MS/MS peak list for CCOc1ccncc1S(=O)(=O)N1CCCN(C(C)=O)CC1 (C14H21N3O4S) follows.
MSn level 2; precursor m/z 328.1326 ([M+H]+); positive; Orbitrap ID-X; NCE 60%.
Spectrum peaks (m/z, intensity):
masses: [58.0649,101.1071,44.0493,157.9906,99.0914,56.0492,84.0805,70.0648]
heights: [100,56,35,28,22,17,15,12]
assignment: ["C3H8N+","C5H13N2+","C2H6N+","C5H4NO3S+","C5H11N2+","C3H6N+","C5H10N+","C4H8N+"]
